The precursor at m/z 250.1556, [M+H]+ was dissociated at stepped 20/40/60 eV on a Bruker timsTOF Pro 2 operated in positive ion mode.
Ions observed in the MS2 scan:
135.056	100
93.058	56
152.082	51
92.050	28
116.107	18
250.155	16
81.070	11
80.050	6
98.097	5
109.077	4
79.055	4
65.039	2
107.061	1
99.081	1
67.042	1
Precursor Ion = C13H20N3O2+
Formula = C13H19N3O2
Rdbe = 6
Smiles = O=C(NCc1cccnc1)NC1(CO)CCCC1
